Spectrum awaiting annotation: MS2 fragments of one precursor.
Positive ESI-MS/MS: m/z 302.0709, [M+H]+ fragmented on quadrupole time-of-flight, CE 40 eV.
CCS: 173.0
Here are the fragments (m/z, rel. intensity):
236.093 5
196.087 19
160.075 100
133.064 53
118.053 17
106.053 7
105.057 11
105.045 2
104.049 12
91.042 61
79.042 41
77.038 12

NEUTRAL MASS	301.0633
FORMULA	C13H11N5O2S
GROUPS	sulfonamide, benzene ring, pyridine
NAME	N-(1-phenyl-1H-1,2,4-triazol-3-yl)pyridine-3-sulfonamide
SMILES	c1ccccc1-n1cnc(NS(=O)(=O)c2cccnc2)n1
